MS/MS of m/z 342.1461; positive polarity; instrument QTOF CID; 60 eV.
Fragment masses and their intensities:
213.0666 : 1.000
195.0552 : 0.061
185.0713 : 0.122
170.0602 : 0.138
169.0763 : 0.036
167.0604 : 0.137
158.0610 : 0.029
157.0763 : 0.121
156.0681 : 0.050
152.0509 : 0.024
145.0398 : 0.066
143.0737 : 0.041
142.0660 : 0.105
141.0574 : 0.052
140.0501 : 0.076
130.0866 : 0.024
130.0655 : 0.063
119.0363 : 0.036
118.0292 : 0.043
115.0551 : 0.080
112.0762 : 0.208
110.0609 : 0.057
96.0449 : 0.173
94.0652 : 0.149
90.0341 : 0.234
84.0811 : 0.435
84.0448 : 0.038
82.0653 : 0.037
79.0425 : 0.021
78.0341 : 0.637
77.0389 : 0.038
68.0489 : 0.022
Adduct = [M+H]+
Formula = C18H19N3O4
Groups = carboxylic acid; urea; benzene ring; pyridine; piperidine
Smiles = O=C(O)C1CCN(C(=O)Nc2cccc(Oc3ccccn3)c2)CC1
